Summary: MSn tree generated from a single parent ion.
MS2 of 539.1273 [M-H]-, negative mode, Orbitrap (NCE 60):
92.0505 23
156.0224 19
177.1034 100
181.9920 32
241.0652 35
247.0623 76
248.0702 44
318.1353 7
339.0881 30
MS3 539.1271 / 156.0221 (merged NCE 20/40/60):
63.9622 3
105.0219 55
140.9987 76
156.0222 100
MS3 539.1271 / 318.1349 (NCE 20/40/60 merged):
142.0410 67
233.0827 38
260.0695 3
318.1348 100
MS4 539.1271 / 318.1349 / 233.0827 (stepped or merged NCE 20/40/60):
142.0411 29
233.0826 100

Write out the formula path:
C25H24ClN6O4S-, minus C18H17N5O3S gives C7H7ClNO-
What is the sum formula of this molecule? C25H25ClN6O4S. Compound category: Carboxylic acids and derivatives / Amino acids, peptides, and analogues. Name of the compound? Pilaralisib. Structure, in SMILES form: COc1ccc(Cl)c(Nc2nc3ccccc3nc2NS(=O)(=O)c2cccc(NC(=O)C(C)(C)N)c2)c1.
